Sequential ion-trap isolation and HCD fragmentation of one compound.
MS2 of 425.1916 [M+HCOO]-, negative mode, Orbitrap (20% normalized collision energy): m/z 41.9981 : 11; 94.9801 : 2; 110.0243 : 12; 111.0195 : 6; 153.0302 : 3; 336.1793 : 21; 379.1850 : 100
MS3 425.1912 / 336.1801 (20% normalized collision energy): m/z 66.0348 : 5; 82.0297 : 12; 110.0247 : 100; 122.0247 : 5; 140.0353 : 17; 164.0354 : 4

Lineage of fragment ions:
C20H29N2O8-, minus C2H3NO3 gives C18H26NO5-
1. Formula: C19H28N2O6
2. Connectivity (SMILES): CC(C)=CCCC(C)=CCOCC1OC(n2ccc(=O)[nH]c2=O)C(O)C1O
3. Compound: Simamycin
